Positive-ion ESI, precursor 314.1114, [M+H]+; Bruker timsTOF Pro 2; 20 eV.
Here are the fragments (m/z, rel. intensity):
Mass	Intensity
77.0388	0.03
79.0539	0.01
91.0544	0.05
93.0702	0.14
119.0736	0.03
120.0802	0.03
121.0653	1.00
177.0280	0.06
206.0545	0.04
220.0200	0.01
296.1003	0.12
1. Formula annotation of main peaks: 296.1003 C14H13F3N3O+; 177.0280 C6H4F3N2O+; 121.0653 C8H9O+; 93.0702 C7H9+; 91.0544 C7H7+
2. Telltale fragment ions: 91.0544 = benzyl/tropylium, 77.0388 = phenyl
3. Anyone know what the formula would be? C14H14F3N3O2
4. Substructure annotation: amide, alcohol, benzene ring, pyrazole, trifluoromethyl
5. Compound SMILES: Cc1c(C(F)(F)F)n[nH]c1C(=O)NCc1ccc(CO)cc1
